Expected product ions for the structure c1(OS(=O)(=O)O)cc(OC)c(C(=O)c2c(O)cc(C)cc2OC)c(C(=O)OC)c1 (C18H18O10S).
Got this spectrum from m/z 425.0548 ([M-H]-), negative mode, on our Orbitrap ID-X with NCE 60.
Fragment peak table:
122.037 (111);
123.008 (20);
138.032 (66);
166.027 (700);
181.050 (1000);
225.055 (23);
254.057 (41)
